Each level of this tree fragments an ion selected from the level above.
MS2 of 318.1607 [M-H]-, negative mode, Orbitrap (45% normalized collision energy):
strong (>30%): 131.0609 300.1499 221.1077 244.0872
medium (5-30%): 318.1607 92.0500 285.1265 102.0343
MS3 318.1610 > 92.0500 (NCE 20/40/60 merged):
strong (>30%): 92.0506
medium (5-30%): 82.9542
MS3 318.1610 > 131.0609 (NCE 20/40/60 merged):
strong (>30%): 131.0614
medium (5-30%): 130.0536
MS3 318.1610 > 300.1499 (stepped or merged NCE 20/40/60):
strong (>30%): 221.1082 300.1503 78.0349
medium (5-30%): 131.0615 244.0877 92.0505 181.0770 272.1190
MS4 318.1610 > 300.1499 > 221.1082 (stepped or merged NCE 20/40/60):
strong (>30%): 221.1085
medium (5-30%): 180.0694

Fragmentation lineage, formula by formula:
C20H20N3O- -(C14H14N2O)-> C6H6N-
C20H20N3O- -(C12H13NO)-> C8H7N2-
C20H20N3O- -(H2O)-> C20H18N3- -(C5H5N)-> C15H13N2-
Q: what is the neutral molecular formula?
C20H21N3O
Structure, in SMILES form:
CC1(C)CC(=O)C2=C(C1)Nc1ccccc1NC2c1ccccn1
